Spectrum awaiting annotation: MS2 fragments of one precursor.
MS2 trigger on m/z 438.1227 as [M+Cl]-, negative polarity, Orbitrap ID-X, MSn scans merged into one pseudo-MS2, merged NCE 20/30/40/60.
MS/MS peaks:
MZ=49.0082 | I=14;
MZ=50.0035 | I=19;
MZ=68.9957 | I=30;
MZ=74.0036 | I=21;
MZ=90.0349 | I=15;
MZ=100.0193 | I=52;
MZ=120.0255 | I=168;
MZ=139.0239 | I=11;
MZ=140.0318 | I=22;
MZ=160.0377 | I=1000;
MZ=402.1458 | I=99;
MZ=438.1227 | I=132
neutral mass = 403.1541
precursor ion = C18H24ClF3N3O2S-
fragments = 402.1458 C18H23F3N3O2S-; 160.0377 C7H5F3N-; 120.0255 C7H3FN-; 100.0193 C7H2N-; 68.9957 CF3-
neutral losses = ClH (hydrogen chloride) to 402.1458
formula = C18H24F3N3O2S
rdbe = 7
smiles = O=C(NCC1(N2CCSCC2)CCOCC1)Nc1cccc(C(F)(F)F)c1
